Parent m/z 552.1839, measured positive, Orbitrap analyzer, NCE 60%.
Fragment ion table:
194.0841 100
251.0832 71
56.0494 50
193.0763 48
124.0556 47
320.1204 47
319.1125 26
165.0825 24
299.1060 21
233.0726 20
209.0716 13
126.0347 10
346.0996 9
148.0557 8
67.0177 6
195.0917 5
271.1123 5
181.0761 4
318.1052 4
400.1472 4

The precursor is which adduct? [M+H]+
Neutral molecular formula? C31H23F2N5O3
Which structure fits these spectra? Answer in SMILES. Cc1c(C(=O)Nc2ccc(Oc3ccnc4[nH]cc(-c5ccccc5)c34)c(F)c2)c(=O)n(-c2ccc(F)cc2)n1C
